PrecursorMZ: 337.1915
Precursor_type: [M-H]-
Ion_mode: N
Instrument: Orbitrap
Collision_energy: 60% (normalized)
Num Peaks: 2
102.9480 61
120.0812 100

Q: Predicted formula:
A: C21H26N2O2
Q: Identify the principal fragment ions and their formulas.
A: 120.0812 C8H10N-
Q: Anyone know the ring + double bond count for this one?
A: 10
Q: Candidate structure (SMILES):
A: Cc1cccc(NC(=O)CCCC(=O)Nc2cccc(C)c2C)c1C
